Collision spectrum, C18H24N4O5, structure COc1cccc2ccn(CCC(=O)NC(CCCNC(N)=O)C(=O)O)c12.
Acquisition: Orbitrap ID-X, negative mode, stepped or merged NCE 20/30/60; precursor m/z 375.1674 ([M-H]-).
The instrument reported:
41.998 7 CNO-
70.029 4 C3H4NO-
83.061 6 C4H7N2-
131.037 99
131.082 50 C5H11N2O2-
141.102 18 C7H13N2O-
146.060 54 C9H8NO-
174.087 11 C6H12N3O3-
185.092 100 C8H13N2O3-
228.098 7 C9H14N3O4-
332.160 45 C17H22N3O4-
375.164 10 C18H23N4O5-
